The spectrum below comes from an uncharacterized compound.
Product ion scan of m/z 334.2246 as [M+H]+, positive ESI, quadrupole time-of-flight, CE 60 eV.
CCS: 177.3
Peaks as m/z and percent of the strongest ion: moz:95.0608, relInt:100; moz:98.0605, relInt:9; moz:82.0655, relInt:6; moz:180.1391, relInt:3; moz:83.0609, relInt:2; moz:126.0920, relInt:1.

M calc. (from [M+H]+): 334.2246 - 1.0073 = 333.2173 Da
The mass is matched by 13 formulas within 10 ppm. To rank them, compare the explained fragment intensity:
C14H28FN5O3 -0.9 ppm, 100%
C15H32N3O3P -2.4 ppm, 100%
C17H27N5O2 +2.5 ppm, 100%
Candidate C17H27N5O2 preferred (+2.5 ppm, RDBE 7); candidates such as C14H28FN5O3 achieve the same coverage only with more heteroatom kinds.
Major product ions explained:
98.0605 C5H8NO+, loss of C12H20N4O
95.0608 C5H7N2+, loss of C12H21N3O2
82.0655 C5H8N+, loss of C12H20N4O2
Everything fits Cn1cc(CNC(=O)N2CCC(CC(=O)N3CCCC3)CC2)cn1, a C17H27N5O2 molecule.
